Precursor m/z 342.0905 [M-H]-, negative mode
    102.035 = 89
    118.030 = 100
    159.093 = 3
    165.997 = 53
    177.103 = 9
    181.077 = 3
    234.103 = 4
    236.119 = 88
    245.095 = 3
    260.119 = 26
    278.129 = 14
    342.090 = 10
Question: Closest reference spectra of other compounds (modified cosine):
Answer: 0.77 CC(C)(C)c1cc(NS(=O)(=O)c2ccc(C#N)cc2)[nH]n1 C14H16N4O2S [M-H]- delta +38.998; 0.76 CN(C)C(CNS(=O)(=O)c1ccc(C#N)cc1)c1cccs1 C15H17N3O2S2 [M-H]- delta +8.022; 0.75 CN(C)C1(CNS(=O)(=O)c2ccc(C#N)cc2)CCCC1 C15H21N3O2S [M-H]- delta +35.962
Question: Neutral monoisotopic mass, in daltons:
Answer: 343.0991
Question: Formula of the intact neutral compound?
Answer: C17H17N3O3S
Question: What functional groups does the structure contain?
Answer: amide; aniline nitrogen; nitrile; sulfonamide; benzene ring
Question: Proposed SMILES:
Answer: CC(=O)Nc1c(C)ccc(NS(=O)(=O)c2ccc(C#N)cc2)c1C
Question: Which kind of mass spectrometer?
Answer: Bruker timsTOF Pro 2
Question: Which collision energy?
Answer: 40 eV
Question: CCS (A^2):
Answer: 180.4
